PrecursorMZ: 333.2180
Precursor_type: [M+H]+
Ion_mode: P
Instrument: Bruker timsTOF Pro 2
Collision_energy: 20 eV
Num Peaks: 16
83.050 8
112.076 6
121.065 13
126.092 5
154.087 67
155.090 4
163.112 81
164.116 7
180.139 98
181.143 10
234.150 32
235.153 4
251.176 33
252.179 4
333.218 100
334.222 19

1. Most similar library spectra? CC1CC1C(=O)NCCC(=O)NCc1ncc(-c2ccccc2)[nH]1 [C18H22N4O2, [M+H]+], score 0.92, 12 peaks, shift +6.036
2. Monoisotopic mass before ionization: 332.2100
3. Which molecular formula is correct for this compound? C19H28N2O3
4. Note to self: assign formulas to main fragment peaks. 251.176 C14H23N2O2+, 234.150 C14H20NO2+, 180.139 C11H18NO+, 163.112 C11H15O+, 154.087 C8H12NO2+, 126.092 C7H12NO+, 112.076 C6H10NO+, 83.050 C5H7O+
5. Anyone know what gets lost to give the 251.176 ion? C5H6O
6. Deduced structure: COc1ccccc1C(C)(C)CNC(=O)CCNC(=O)C1CC1C
